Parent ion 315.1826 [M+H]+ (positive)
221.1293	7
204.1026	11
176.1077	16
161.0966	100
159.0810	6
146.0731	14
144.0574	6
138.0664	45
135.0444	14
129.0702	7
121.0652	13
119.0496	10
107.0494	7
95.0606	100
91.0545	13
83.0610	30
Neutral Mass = 314.1743
Candidate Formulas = C16H27ClN2O2 (-2.5 ppm), C17H22N4O2 (+3.3 ppm), C12H28FN2O4P (-5.6 ppm), C12H20F2N8 (-8.2 ppm); 27 CHNOPSFCl formulas within 10 ppm
Formula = C17H22N4O2
Diagnostic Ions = 91.0545 = benzyl/tropylium
Smiles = c1cc(OC)ccc1C1CCN(C(=O)NCc2c[nH]nc2C)C1
Instrument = Bruker timsTOF Pro 2
Collision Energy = 40 eV
Ccs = 167.9
